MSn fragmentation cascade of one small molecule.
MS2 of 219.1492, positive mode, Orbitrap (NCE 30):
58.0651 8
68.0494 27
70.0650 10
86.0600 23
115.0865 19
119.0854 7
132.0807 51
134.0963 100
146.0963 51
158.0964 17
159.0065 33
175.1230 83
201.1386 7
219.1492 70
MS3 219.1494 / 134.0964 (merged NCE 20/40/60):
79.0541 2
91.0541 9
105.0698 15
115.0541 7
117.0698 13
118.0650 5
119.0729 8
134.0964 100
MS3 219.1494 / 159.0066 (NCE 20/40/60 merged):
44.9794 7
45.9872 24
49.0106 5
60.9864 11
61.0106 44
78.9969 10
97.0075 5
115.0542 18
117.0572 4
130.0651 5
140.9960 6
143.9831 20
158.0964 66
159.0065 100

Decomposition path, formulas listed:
C13H19N2O+, minus C4H7NO gives C9H12N+
Adduct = [M+H]+
Formula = C13H18N2O
Smiles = OC1CNCC1N1CCc2ccccc2C1
